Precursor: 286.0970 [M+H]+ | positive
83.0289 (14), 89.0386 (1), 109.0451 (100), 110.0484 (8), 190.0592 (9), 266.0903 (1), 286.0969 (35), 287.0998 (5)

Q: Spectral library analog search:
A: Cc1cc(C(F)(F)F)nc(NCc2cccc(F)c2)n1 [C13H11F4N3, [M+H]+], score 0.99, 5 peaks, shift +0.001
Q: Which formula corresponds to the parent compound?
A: C13H11F4N3
Q: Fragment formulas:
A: 190.0592 C7H7F3N3+; 109.0451 C7H6F+
Q: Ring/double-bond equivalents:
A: 8
Q: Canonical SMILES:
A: Cc1cc(C(F)(F)F)nc(NCc2ccccc2F)n1
Q: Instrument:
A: Bruker timsTOF Pro 2
Q: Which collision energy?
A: stepped 20/40/60 eV
Q: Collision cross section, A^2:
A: 157.0
